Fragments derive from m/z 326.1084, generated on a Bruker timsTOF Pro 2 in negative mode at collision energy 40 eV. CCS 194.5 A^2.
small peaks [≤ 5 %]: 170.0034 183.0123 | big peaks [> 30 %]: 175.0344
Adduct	[M-H]-
Formula	C16H17N5OS
Fragments	175.0344 C9H7N2S-
Name	3-[3-(1H-imidazol-1-yl)propyl]-1-(3-phenyl-1,2-thiazol-5-yl)urea
Smiles	O=C(NCCCn1ccnc1)Nc1cc(-c2ccccc2)ns1
